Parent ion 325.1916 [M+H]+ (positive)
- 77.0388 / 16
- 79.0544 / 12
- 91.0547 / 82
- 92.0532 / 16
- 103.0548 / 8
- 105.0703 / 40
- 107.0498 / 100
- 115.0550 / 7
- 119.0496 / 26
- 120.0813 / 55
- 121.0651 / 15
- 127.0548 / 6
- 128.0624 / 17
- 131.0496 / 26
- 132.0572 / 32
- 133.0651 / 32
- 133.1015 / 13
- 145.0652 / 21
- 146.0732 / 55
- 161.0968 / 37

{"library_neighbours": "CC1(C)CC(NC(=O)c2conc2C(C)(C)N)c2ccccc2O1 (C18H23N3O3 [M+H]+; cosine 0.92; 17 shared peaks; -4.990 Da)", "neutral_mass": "324.1838", "formula": "C20H24N2O2", "diagnostic_ions": "91.0547 = benzyl/tropylium", "smiles": "CC1(C)CC(NC(=O)CCCc2ccccn2)c2ccccc2O1", "instrument": "Bruker timsTOF Pro 2", "collision_energy": "60 eV", "ccs": "185.2"}
